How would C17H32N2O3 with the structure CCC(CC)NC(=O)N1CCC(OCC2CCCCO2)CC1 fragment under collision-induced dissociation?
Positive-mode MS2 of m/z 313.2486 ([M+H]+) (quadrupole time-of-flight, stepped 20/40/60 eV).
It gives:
84.082 = 100 <C5H10N+> / 313.249 = 80 <C17H33N2O3+> / 200.165 = 51 <C11H22NO2+>
226.145 = 36 <C12H20NO3+> / 197.165 = 32 <C11H21N2O+> / 99.081 = 10 <C6H11O+>
110.061 = 10 <C6H8NO+> / 81.071 = 7 <C6H9+> / 128.071 = 4 <C6H10NO2+>
182.154 = 2 <C11H20NO+>
Ion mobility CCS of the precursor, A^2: 173.9
